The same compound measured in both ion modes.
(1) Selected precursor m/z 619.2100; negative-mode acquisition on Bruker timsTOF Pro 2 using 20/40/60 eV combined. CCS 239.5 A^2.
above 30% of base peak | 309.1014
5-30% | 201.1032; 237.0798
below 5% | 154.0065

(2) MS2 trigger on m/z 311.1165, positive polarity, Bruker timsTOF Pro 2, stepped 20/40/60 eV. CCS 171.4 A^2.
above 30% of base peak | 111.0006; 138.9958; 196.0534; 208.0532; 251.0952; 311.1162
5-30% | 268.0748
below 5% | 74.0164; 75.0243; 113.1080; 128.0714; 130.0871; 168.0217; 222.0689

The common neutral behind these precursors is 310.1086 from 619.2100 as [2M-H]-, 310.1092 from 311.1165 as [M+H]+.
Q: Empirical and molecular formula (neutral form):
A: C15H19ClN2O3
Q: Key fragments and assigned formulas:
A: from the [2M-H]- precursor, 309.1014 C15H18ClN2O3-, 237.0798 C12H14ClN2O-, 201.1032 C12H13N2O-
Q: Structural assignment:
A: O=C(O)CCN1CCCN(C(=O)c2cccc(Cl)c2)CC1
